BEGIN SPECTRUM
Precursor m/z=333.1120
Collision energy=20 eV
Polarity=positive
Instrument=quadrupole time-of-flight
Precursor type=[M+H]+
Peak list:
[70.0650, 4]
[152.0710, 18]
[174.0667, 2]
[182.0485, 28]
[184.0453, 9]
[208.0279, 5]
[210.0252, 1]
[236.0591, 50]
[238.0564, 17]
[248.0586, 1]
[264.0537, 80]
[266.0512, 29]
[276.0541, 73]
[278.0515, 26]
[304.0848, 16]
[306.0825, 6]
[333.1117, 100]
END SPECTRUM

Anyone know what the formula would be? C16H17ClN4O2
What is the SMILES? Cn1c(NC(=O)C2CC(=O)N(C3CC3)C2)nc2cc(Cl)ccc21
